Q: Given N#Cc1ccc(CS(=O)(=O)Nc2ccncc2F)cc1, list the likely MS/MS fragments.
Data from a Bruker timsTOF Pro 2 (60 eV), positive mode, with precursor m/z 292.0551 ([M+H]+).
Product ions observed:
63.023 3.3 [C5H3+]
85.032 14.4
89.039 100.0 [C7H5+]
90.034 6.9
112.043 4.4
113.050 4.1 [C5H6FN2+]
116.050 88.8 [C8H6N+]
